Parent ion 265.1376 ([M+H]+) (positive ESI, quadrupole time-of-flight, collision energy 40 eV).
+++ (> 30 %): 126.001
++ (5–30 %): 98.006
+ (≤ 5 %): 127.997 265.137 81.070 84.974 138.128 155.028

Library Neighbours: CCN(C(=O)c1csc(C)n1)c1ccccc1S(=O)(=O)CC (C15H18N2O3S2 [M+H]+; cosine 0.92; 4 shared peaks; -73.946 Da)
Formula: C14H20N2OS
Smiles: C1CN(C(=O)c2csc(C)n2)CC12CCCCC2
